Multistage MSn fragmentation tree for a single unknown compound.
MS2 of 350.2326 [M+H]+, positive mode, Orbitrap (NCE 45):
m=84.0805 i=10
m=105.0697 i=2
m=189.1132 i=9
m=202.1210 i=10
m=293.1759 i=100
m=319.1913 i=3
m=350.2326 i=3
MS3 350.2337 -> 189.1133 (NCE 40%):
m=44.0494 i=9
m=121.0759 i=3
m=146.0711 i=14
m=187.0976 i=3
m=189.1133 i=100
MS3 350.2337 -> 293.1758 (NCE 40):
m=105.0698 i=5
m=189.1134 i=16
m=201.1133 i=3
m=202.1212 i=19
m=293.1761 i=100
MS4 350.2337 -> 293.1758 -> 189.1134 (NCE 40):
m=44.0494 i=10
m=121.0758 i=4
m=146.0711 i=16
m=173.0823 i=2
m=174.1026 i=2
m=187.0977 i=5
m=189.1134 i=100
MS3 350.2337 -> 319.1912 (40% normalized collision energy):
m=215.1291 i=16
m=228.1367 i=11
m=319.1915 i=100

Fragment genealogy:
C21H28N5+ -(C11H15N)-> C10H13N4+
C21H28N5+ -(C3H7N)-> C18H21N4+ -(C8H8)-> C10H13N4+
C21H28N5+ -(CH5N)-> C20H23N4+
Question: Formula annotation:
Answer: C21H27N5
Question: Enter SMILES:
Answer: Cc1c(C)n(CCc2ccccc2)c2ncnc(N3CCN(C)CC3)c12
